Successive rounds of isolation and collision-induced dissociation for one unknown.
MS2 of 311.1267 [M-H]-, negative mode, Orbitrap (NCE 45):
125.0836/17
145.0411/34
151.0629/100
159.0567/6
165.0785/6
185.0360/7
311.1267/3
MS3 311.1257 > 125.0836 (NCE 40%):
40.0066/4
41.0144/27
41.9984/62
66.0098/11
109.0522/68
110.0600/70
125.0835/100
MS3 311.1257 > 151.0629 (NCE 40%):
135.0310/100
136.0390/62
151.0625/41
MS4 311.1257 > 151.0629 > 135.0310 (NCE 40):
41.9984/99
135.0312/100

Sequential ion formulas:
C15H15N6O2- -(C10H6N2O2)-> C5H9N4-
C15H15N6O2- -(C9H8N2O)-> C6H7N4O- -(CH4)-> C5H3N4O-
{"formula": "C15H16N6O2", "smiles": "CC(C)c1nc(NC(=O)Cn2cnc3ccccc3c2=O)n[nH]1"}
